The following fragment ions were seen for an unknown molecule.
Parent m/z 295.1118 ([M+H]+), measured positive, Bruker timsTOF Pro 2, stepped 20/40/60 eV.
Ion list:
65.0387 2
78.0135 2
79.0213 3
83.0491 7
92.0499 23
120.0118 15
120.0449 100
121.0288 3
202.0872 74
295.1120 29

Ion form [M+H]+; neutral M computed as 295.1118 - 1.0073 = 294.1045.
Elemental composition C14H18N2O3S (+2.4 ppm, RDBE 7), picked from 38 formulas within 10 ppm.
Can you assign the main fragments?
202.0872 C12H12NO2+, loss of C2H7NOS
120.0449 C7H6NO+, loss of C7H13NO2S
120.0118 C3H6NO2S+, loss of C11H13NO
92.0499 C6H6N+, loss of C8H13NO3S
83.0491 C5H7O+, loss of C9H12N2O2S
Suggested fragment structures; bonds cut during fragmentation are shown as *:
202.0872 *C(=O)c1ccc(NC(=O)C2CC2C)cc1
120.0118 *C(=O)N=S(C)(C)=O
92.0499 *Nc1ccc(*)cc1
83.0491 *C(=O)C1CC1C
The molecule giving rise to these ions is CC1CC1C(=O)Nc1ccc(C(=O)N=S(C)(C)=O)cc1 (C14H18N2O3S).
